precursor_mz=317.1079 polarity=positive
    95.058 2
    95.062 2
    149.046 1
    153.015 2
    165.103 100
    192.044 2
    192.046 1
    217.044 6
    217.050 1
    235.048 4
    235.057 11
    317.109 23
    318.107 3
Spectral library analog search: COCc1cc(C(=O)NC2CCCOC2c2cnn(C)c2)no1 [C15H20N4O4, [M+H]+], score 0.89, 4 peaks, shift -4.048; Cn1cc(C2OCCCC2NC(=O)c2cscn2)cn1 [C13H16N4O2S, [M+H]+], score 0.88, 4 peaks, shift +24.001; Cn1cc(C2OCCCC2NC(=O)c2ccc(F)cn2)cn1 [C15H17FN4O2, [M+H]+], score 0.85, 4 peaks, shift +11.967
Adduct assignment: [M+H]+
Chemical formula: C15H16N4O2S
Fragment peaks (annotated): 217.044 C11H9N2OS+; 165.103 C9H13N2O+
What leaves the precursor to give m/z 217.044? C4H8N2O
Determine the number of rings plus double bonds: 10
Compound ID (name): 3-cyano-N-[(2R,3S)-2-(1-methyl-1H-pyrazol-4-yl)oxan-3-yl]thiophene-2-carboxamide
Annotated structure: Cn1cc(C2OCCCC2NC(=O)c2sccc2C#N)cn1
Which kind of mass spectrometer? Bruker timsTOF Pro 2
Energy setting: 20 eV
CCS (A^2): 166.2
